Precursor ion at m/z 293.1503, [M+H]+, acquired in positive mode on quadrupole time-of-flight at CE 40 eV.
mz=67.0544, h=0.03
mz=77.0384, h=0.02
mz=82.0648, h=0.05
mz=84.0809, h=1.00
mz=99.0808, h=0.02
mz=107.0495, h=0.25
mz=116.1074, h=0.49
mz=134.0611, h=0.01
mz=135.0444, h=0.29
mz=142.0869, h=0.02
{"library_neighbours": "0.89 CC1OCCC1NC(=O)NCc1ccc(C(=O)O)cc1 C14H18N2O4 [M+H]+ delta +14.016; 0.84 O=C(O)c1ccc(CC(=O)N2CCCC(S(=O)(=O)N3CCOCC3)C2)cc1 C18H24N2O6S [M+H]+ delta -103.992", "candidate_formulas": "C15H20N2O4 (+2.5 ppm), C13H17FN6O (-6.0 ppm), C16H21FN2S (+7.1 ppm); 24 CHNOPSFCl formulas within 10 ppm", "formula": "C15H20N2O4", "smiles": "COCC1CCN(C(=O)NCc2ccc(C(=O)O)cc2)C1", "name": "4-({[3-(methoxymethyl)pyrrolidine-1-carbonyl]amino}methyl)benzoic acid"}
